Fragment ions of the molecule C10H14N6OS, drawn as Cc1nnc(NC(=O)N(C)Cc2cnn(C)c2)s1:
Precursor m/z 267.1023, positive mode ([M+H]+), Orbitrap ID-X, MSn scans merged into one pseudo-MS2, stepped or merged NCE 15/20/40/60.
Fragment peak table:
strong (>30%): 95.0602 [C5H7N2+]
medium (5-30%): 42.0339 [C2H4N+] 54.0338 [C3H4N+]
weak (<5%): 142.0069 [C4H4N3OS+] 267.1026 [C10H15N6OS+]
